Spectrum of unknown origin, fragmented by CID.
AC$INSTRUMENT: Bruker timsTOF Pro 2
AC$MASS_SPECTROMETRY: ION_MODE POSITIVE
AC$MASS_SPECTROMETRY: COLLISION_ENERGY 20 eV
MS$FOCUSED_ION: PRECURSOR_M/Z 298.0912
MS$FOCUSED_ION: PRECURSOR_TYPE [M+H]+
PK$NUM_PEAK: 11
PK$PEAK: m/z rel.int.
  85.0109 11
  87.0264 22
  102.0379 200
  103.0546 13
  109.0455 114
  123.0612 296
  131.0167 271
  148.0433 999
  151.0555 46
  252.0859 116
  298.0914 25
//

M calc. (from [M+H]+): 298.0912 - 1.0073 = 297.0839 Da
38 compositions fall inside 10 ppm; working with C14H16FNO3S (+1.5 ppm; RDBE 7).
Annotated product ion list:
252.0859 C13H15FNOS+, loss of formic acid (or H2O + CO) (CH2O2)
151.0555 C9H8FO+, loss of C5H9NO2S
148.0433 C5H10NO2S+, loss of C9H7FO
123.0612 C8H8F+, loss of C6H9NO3S
109.0455 C7H6F+, loss of C7H11NO3S; fluorobenzyl
102.0379 C4H8NS+, loss of C10H9FO3
Taken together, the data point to O=C(CCc1ccc(F)cc1)NC1(C(=O)O)CCSC1 (C14H16FNO3S).
Be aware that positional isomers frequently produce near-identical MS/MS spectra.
